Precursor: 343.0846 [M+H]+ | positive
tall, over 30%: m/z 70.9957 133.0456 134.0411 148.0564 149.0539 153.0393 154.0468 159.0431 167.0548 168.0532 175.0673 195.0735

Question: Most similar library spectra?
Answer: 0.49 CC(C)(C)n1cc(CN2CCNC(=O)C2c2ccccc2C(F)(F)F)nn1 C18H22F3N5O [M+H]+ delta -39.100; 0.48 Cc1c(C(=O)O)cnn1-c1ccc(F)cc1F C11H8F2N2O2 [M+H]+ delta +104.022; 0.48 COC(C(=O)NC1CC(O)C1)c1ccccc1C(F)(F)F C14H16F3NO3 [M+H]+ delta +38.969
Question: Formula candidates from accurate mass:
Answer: C11H20ClF4O3P (-0.4 ppm), C14H13F3N4OS (+3.2 ppm), C14H19N2O4PS (-8.7 ppm); 104 CHNOPSFCl formulas within 10 ppm
Question: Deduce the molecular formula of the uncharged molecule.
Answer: C14H13F3N4OS
Question: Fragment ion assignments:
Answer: 159.0431 C8H6F3+; 154.0468 C8H6F2N+
Question: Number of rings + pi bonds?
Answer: 9
Question: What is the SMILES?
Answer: C1CN(Cc2csnn2)C(c2ccccc2C(F)(F)F)C(=O)N1
Question: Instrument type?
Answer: Bruker timsTOF Pro 2
Question: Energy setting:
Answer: 60 eV
